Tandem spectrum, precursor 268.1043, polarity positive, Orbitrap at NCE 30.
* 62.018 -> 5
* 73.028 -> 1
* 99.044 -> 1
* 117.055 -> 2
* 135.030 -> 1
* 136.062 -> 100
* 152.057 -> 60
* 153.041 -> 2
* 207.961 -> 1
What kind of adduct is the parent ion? [M+H]+. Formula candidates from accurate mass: C10H13N5O4 (+1.0 ppm), C8H15F2N5OS (+1.8 ppm), C13H12F3N3 (-4.9 ppm); 7 CHNOPSFCl formulas within 5 ppm. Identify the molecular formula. C10H13N5O4.
